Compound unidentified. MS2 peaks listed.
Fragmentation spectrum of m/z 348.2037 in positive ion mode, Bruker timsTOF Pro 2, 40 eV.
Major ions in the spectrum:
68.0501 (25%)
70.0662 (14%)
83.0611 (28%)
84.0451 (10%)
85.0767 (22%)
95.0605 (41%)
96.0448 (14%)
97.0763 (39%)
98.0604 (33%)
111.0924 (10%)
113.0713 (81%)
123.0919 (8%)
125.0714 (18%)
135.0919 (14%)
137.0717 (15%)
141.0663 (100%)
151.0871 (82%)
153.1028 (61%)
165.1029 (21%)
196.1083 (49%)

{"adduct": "[M+H]+", "formula": "C17H25N5O3", "groups": "tertiary amine, pyrazole", "smiles": "CCc1noc(COC2CN(CC3CCOC3c3ccnn3C)C2)n1"}
